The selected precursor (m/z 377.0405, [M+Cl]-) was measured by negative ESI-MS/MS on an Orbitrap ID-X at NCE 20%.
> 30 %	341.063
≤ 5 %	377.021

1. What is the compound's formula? C14H18N2O4S2
2. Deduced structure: C1COCCC1(NS(=O)(=O)c1c(C)noc1C)c1cccs1
